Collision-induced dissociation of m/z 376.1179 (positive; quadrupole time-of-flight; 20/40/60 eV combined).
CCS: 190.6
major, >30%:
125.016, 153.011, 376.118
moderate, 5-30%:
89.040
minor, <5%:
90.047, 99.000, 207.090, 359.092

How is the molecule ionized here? [M+H]+
MolecularFormula: C17H18ClN5O3
Assigned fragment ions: 359.092 C17H16ClN4O3+, 153.011 C8H6ClO+, 125.016 C7H6Cl+, 89.040 C7H5+
Losses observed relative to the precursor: H3N (ammonia) to 359.092
Which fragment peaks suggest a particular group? 125.016 = chlorobenzyl
Which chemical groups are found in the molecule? amide; benzene ring; pyrrolidine; pyrazole; aryl chloride
What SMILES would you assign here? Cc1ccc(Cl)cc1C(=O)N1CCC(NC(=O)c2cc(C(N)=O)[nH]n2)C1
